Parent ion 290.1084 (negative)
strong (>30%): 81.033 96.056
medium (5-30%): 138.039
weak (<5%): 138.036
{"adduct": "[M-H]-", "neutral_mass": "291.1154", "formula": "C13H17N5OS", "precursor_ion": "C13H16N5OS-", "rdbe": "8", "smiles": "CCSc1ccc(C(=O)NCCc2nncn2C)cn1", "instrument": "Bruker timsTOF Pro 2", "collision_energy": "40 eV", "ccs": "174.7"}
